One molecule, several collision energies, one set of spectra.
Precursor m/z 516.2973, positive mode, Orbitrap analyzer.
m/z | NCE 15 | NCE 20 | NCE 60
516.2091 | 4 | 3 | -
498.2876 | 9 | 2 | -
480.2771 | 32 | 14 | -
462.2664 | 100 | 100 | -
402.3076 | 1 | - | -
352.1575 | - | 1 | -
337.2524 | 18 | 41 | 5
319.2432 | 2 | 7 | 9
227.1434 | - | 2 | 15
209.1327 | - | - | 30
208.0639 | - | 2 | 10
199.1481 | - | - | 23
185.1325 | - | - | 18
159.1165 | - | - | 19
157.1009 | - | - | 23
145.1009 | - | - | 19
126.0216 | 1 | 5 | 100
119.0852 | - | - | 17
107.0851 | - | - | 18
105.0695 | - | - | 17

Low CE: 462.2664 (C26H40NO4S+) most intense. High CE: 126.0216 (C2H8NO3S+) most intense.
{"adduct": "[M+H]+", "fragments": "480.2771 C26H42NO5S+; 462.2664 C26H40NO4S+; 337.2524 C24H33O+; 227.1434 C16H19O+; 208.0639 C7H14NO4S+; 199.1481 C15H19+; 185.1325 C14H17+; 159.1165 C12H15+", "formula": "C26H45NO7S", "np_class": "Terpenoids > Steroids", "smiles": "C1(C(C)CCC(=O)NCCS(=O)(=O)O)CCC2C3C(O)CC4CC(O)CCC4(C)C3CC(O)C12C", "name": "Taurocholic acid"}
